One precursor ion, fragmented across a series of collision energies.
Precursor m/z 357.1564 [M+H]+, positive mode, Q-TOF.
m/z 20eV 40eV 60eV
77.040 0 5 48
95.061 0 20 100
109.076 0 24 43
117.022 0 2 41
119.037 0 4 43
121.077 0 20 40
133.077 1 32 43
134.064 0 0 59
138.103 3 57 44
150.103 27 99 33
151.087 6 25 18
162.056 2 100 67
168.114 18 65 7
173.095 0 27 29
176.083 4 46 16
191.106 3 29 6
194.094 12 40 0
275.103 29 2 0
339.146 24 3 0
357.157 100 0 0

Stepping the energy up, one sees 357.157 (C18H21N4O4+) lose its lead to 95.061 (C5H7N2+).
Anyone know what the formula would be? C18H20N4O4. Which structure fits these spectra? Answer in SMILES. COc1ccc2onc(CC(=O)NC3CCOC3c3ccnn3C)c2c1.
